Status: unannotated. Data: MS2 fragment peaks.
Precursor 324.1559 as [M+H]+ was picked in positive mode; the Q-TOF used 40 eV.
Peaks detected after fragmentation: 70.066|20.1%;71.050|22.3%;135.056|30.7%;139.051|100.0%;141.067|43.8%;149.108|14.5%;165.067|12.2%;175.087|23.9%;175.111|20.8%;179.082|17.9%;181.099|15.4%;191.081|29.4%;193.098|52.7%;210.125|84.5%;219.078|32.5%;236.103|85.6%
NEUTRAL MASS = 323.1481
FORMULA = C15H21N3O5
SMILES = Cn1nc(C2CCCN(C(=O)OC3CCOC3)C2)cc1C(=O)O
NAME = 1-methyl-3-{1-[(oxolan-3-yloxy)carbonyl]piperidin-3-yl}-1H-pyrazole-5-carboxylic acid
